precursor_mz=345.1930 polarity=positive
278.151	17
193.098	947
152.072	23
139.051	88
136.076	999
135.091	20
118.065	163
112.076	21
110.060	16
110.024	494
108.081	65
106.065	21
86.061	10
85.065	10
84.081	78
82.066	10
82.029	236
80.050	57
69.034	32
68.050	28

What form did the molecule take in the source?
[M+H]+
Candidate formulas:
C18H24N4O3 (+2.6 ppm), C18H24F4N2 (-5.3 ppm), C11H21FN10O2 (+7.0 ppm), C15H28N4O3S (-7.2 ppm); 42 CHNOPSFCl formulas within 10 ppm
So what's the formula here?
C18H24N4O3
Mass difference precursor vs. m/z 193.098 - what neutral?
C8H12N2O
Report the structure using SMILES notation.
Cc1cc(C(=O)N2CCCC(NC(=O)CCCn3cccc3)C2)on1
Instrument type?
Bruker timsTOF Pro 2
CE:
40 eV
Collision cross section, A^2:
180.4
